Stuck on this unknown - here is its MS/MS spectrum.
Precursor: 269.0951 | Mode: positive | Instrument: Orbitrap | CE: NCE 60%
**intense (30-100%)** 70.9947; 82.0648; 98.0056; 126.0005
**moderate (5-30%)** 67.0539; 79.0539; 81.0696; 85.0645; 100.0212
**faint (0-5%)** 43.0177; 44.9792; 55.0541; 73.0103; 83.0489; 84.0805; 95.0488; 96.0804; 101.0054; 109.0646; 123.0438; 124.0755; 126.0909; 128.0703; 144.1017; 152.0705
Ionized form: [M+H]+. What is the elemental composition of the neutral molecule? C12H16N2O3S. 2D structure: Cc1ncsc1C(=O)N1CCC(CC(=O)O)CC1.
